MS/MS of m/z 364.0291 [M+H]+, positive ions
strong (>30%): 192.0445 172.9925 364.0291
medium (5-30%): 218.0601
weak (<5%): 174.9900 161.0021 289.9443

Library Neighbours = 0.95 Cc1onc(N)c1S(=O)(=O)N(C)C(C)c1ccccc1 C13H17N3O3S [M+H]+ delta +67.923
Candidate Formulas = C20H11ClNO2P (+0.6 ppm), C13H15Cl2N3O3S (+1.9 ppm), C11H5F4N5O5 (-2.4 ppm), C17H6ClF4N3 (+8.8 ppm); 138 CHNOPSFCl formulas within 10 ppm
Formula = C13H15Cl2N3O3S
Smiles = Cc1onc(N)c1S(=O)(=O)N(C)C(C)c1ccc(Cl)cc1Cl
Name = 3-amino-N-[1-(2,4-dichlorophenyl)ethyl]-N,5-dimethyl-1,2-oxazole-4-sulfonamide
Instrument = Bruker timsTOF Pro 2
Collision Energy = 20 eV
Ccs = 169.7
